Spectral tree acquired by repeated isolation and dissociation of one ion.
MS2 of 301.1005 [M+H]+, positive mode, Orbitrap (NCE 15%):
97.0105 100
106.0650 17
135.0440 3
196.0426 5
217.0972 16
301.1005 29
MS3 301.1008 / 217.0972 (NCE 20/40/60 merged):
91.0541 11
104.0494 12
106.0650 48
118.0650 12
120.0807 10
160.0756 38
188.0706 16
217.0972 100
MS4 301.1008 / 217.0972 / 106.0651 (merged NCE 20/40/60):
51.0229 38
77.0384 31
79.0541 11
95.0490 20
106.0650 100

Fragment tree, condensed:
C16H17N2O2S+, minus C4H4S gives C12H13N2O2+, minus C5H5NO2 gives C7H8N+
1. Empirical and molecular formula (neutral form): C16H16N2O2S
2. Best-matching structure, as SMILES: c1cccc(N2CC(C(=O)NCc3cccs3)CC2=O)c1
